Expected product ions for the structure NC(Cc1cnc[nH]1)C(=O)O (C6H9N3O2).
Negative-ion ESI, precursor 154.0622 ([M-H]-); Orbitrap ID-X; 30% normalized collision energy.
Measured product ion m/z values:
tall (>30%): [93.0454 [C5H5N2-], 137.0352 [C6H5N2O2-], 154.0617 [C6H8N3O2-]]
medium (5-30%): [67.0297 [C3H3N2-], 72.0086 [C2H2NO2-], 80.0375 [C4H4N2-], 81.0453 [C4H5N2-], 110.0719 [C5H8N3-]]
